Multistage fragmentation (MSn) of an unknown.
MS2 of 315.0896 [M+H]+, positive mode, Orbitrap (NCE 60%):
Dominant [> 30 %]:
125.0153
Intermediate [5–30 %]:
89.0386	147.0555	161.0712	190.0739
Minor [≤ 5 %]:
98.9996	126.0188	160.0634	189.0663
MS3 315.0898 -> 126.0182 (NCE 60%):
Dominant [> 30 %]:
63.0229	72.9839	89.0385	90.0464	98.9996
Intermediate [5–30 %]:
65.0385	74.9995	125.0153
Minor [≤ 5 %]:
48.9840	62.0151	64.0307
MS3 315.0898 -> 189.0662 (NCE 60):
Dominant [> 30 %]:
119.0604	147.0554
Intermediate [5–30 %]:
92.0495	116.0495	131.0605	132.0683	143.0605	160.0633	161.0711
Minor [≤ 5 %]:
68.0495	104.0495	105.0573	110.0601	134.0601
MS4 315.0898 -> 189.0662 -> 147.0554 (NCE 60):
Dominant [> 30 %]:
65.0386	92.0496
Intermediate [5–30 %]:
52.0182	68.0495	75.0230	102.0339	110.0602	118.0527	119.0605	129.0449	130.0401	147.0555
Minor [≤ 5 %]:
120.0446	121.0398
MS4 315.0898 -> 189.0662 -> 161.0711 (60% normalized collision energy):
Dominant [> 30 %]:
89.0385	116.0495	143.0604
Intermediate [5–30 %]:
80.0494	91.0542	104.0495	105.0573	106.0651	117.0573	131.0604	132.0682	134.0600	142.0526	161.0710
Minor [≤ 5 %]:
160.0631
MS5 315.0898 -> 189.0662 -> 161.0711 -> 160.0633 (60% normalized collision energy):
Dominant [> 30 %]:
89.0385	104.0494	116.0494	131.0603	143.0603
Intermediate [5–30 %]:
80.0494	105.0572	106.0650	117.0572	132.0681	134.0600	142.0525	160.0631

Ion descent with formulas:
C17H16ClN2O2+ -(C7H7Cl)-> C10H9N2O2+ -(C2H2O)-> C8H7N2O+
C17H16ClN2O2+ -(C7H7Cl)-> C10H9N2O2+ -(CO)-> C9H9N2O+ -(H)-> C9H8N2O+
Elemental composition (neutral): C17H15ClN2O2. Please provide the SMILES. COc1cc(N)c2nc(OCc3cccc(Cl)c3)ccc2c1.
